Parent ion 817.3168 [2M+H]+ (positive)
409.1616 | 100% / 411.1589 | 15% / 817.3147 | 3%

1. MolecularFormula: C20H28N2O3S2
2. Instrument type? Bruker timsTOF Pro 2
3. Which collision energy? stepped 20/40/60 eV
4. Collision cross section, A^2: 285.5
